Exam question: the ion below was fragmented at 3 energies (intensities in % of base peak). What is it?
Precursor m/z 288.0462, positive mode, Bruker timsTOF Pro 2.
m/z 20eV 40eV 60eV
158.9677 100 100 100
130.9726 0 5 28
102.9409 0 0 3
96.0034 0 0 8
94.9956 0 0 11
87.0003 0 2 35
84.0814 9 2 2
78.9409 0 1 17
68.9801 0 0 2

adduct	[M+H]+
formula	C12H14ClNO3S
smiles	Cc1csc(C(=O)N(C2CC2)C(C)C(=O)O)c1Cl
name	2-[1-(3-chloro-4-methylthiophen-2-yl)-N-cyclopropylformamido]propanoic acid
